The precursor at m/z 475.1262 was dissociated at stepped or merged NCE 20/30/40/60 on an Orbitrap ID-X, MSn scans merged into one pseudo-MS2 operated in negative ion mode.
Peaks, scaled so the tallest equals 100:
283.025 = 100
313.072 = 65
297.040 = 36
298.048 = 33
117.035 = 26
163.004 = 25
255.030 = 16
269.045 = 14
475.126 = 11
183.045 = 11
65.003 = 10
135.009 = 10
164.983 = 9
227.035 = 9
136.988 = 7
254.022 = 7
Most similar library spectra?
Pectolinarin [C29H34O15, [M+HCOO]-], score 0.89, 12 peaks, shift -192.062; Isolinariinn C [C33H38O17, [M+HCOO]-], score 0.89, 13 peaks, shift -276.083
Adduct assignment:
[M-H]-
What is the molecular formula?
C23H24O11
Characteristic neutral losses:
C6H10O5 (an anhydrohexose) to 313.072
Natural-product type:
Shikimates and Phenylpropanoids; Flavonoids; Flavones
Name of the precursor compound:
linaroside
Molecular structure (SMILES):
COc1ccc(-c2cc(=O)c3c(O)c(OC)c(OC4OC(CO)C(O)C(O)C4O)cc3o2)cc1
